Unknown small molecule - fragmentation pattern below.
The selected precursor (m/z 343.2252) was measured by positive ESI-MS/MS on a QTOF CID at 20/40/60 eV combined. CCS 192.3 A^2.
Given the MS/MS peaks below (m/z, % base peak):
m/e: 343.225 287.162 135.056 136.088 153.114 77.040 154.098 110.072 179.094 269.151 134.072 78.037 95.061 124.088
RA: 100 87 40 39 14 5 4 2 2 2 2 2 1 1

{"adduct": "[M+H]+", "fragments": "287.162 C14H19N6O+; 153.114 C7H13N4+; 136.088 C7H10N3+; 135.056 C7H7N2O+", "formula": "C18H26N6O", "smiles": "Cc1nnc2n1CC(NC(=O)c1cc(C3CC3)n(C(C)(C)C)n1)CC2"}
